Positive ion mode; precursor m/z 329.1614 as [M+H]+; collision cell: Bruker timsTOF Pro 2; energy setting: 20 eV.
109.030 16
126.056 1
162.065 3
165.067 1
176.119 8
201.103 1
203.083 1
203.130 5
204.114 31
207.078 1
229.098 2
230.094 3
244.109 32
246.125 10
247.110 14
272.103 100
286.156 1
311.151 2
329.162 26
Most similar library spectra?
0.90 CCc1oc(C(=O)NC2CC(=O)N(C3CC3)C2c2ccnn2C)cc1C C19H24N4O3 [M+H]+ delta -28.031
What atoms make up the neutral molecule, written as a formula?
C17H20N4O3
Report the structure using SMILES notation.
N(C(=O)c1occc1C)C1CC(=O)N(C2CC2)C1c1ccnn1C
What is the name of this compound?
N-[(2R,3R)-1-cyclopropyl-2-(1-methyl-1H-pyrazol-5-yl)-5-oxopyrrolidin-3-yl]-3-methylfuran-2-carboxamide
